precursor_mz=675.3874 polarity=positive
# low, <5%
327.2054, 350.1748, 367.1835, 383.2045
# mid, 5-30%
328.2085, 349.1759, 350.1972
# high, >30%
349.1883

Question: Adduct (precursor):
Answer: [2M+Na]+
Question: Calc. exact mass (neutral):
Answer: 326.1994
Question: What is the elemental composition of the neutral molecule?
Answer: C20H26N2O2
Question: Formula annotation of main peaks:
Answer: 349.1883 C20H26N2NaO2+
Question: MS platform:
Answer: Bruker timsTOF Pro 2
Question: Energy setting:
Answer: 20 eV
Question: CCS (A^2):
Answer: 273.6
